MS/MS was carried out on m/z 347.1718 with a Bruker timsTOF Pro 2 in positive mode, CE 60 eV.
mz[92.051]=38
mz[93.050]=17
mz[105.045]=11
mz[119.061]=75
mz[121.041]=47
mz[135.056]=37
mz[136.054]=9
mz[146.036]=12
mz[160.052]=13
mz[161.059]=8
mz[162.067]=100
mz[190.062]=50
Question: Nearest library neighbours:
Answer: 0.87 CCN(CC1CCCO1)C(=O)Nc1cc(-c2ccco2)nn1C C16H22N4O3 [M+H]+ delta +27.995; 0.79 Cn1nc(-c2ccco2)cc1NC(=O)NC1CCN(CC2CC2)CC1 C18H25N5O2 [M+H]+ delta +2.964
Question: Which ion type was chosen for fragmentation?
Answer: [M+H]+
Question: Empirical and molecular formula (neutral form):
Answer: C17H22N4O4
Question: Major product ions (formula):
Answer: 190.062 C9H8N3O2+; 162.067 C8H8N3O+; 119.061 C7H7N2+
Question: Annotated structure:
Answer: Cn1nc(-c2ccco2)cc1NC(=O)N1CCOC2(CCCOC2)C1
